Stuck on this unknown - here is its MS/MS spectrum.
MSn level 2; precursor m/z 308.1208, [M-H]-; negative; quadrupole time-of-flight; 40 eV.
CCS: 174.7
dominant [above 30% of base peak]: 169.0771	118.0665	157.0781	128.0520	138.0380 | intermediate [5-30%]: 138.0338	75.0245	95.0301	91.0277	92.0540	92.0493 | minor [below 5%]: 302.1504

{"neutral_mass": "309.1277", "precursor_ion": "C18H15FN3O-", "fragments": "169.0771 C11H9N2-, 138.0380 C7H5FNO-, 118.0665 C8H8N-", "formula": "C18H16FN3O", "rdbe": "12", "groups": "amide, benzene ring, pyrazole, aryl fluoride", "smiles": "O=C(NCCc1cnn(-c2ccccc2)c1)c1cccc(F)c1", "name": "3-fluoro-N-[2-(1-phenyl-1H-pyrazol-4-yl)ethyl]benzamide"}
